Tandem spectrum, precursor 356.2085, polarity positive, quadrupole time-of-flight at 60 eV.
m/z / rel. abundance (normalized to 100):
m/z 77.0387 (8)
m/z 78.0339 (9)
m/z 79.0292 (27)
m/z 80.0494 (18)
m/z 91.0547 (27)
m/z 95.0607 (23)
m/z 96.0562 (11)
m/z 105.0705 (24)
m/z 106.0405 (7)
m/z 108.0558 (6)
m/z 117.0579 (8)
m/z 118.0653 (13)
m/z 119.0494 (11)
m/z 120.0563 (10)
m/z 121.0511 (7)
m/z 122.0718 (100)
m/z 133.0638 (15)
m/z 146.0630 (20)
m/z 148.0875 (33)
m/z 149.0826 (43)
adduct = [M+H]+
neutral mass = 355.2008
precursor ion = C19H26N5O2+
fragments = 149.0826 C7H9N4+, 148.0875 C8H10N3+, 122.0718 C6H8N3+, 91.0547 C7H7+, 79.0292 C4H3N2+
diagnostic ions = 91.0547 = benzyl/tropylium
formula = C19H25N5O2
rdbe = 10
groups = aniline nitrogen; urea; benzene ring; piperazine; pyrimidine
smiles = CCOCc1ccccc1CNC(=O)N1CCN(c2ncccn2)CC1
